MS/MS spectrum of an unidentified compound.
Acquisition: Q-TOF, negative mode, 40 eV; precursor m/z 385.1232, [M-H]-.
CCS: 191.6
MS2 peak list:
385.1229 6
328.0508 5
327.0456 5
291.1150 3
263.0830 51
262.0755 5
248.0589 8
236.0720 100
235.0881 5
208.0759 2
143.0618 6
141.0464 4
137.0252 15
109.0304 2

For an [M-H]- ion, the uncharged species has mass 385.1232 + 1.0073 = 386.1305 Da.
Of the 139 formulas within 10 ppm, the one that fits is C20H22N2O4S (+1.2 ppm, RDBE 11).
Subformula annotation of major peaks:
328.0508 C16H12N2O4S-, loss of C4H9
327.0456 C16H11N2O4S-, loss of C4H10
143.0618 C9H7N2-, loss of C11H14O4S
141.0464 C9H5N2-, loss of C11H16O4S
Here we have 2,5-diethoxy-4-methyl-N-(quinolin-3-yl)benzene-1-sulfonamide, C20H22N2O4S, whose SMILES is CCOc1cc(S(=O)(=O)Nc2cnc3ccccc3c2)c(OCC)cc1C.
